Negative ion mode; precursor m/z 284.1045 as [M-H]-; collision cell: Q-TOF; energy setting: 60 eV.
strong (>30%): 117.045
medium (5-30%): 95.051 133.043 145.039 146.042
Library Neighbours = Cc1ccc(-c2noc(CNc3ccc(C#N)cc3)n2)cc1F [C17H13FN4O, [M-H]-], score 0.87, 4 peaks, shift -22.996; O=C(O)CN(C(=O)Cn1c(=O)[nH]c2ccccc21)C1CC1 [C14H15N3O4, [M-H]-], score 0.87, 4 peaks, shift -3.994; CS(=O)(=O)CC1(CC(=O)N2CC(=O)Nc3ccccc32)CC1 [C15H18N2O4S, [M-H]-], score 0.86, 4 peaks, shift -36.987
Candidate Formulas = C15H15N3O3 (+1.5 ppm), C10H24ClN3S2 (+6.2 ppm), C13H12FN7 (-7.2 ppm); 29 CHNOPSFCl formulas within 10 ppm
Formula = C15H15N3O3
Fragments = 145.039 C8H5N2O-, 117.045 C7H5N2-, 95.051 C6H7O-
Smiles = CCc1ccc(C(=O)NCc2ccc3[nH]c(=O)[nH]c3c2)o1
